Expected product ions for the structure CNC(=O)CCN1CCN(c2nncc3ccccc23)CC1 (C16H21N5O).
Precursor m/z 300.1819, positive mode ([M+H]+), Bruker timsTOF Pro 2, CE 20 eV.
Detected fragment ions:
300.183:100 C16H22N5O+; 227.130:97 C13H15N4+; 172.087:50 C10H10N3+; 198.104:9 C12H12N3+; 146.072:6 C8H8N3+; 155.118:5 C8H15N2O+; 215.130:3 C12H15N4+
CCS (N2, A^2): 171.9
